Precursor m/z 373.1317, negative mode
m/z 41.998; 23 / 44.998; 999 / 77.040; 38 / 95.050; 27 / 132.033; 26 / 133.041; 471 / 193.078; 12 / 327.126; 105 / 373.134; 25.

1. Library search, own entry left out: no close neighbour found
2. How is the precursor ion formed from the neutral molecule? [M+HCOO]-
3. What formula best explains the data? C17H17FN4O2
4. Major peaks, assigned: 327.126 C17H16FN4O2-, 133.041 C7H5N2O-, 77.040 C6H5-
5. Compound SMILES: O=C(NCCn1cc(-c2ccco2)cn1)NCc1ccc(F)cc1
6. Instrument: Orbitrap ID-X, MSn scans merged into one pseudo-MS2
7. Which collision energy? merged NCE 15/20/40/60
